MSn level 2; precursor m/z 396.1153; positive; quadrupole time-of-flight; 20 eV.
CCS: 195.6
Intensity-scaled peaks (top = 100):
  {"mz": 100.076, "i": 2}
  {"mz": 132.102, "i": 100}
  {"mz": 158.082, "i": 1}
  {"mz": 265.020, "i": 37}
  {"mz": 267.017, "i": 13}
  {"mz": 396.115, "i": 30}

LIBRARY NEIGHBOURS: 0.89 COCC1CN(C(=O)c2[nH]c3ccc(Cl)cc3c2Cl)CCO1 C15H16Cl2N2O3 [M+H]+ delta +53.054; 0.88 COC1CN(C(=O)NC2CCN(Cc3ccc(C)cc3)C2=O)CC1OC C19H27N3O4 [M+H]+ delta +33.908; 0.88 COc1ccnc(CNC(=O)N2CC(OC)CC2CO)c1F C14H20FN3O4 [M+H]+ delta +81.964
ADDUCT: [M+H]+
FORMULA: C18H22ClN3O3S
PRECURSOR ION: C18H23ClN3O3S+
SMILES: COCC1CN(C(=O)Nc2ncc(Cc3ccc(C)c(Cl)c3)s2)CCO1
